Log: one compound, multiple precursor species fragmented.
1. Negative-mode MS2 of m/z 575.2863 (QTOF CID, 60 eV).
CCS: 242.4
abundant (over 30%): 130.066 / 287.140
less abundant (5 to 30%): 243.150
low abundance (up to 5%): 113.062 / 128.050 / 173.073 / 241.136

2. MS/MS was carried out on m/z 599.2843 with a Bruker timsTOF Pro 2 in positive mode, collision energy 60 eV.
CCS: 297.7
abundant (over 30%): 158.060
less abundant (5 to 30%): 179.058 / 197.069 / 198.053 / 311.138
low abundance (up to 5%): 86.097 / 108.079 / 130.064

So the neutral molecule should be 288.1468 from 575.2863 as [2M-H]-, 288.1475 from 599.2843 as [2M+Na]+.
1. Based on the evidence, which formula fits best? C16H20N2O3
2. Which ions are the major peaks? from the [2M-H]- precursor, 287.140 C16H19N2O3-, 243.150 C15H19N2O-, 130.066 C9H8N-, 128.050 C9H6N-
3. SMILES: CCCC(C)(NC(=O)c1cn(C)c2ccccc12)C(=O)O
